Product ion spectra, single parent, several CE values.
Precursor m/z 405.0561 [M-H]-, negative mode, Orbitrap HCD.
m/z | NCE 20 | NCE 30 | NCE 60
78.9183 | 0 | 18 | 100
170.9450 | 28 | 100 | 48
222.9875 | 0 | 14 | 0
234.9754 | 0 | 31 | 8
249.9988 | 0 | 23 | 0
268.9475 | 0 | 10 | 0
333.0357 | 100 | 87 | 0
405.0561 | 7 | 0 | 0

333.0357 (C14H14BrN4O-) dominates at low energy and 78.9183 (Br-) at high energy.
1. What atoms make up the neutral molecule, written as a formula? C17H19BrN4O3
2. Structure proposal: CC(Oc1ccc(Br)cc1)C(=O)Nc1cnn(CC(=O)NC2CC2)c1
